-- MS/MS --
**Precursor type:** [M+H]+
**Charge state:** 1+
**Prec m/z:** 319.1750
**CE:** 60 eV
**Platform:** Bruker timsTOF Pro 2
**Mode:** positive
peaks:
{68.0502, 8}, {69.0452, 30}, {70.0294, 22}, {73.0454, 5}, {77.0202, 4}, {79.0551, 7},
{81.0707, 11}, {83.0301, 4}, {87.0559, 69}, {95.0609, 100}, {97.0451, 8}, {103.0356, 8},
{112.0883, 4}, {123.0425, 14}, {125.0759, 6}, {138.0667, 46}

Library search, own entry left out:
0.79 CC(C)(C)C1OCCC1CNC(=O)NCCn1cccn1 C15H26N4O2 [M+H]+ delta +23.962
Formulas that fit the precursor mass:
C14H21F3N4O (+3.1 ppm), C16H27FO3S (+3.9 ppm), C17H20F2N4 (+6.7 ppm), C13H23FN4O4 (-8.2 ppm); 26 CHNOPSFCl formulas within 10 ppm
So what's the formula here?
C14H21F3N4O
Fragment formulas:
138.0667 C6H8N3O+, 123.0425 C5H6F3+, 103.0356 C5H5F2+, 95.0609 C5H7N2+, 87.0559 C3H7N2O+, 81.0707 C6H9+, 70.0294 C3H4NO+, 69.0452 C3H5N2+
Precursor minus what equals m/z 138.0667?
C8H14F3N
Structure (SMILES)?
O=C(NCCn1cccn1)NC1CCCCC1CC(F)(F)F
Proper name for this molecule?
3-[2-(1H-pyrazol-1-yl)ethyl]-1-[(1S,2S)-2-(2,2,2-trifluoroethyl)cyclohexyl]urea
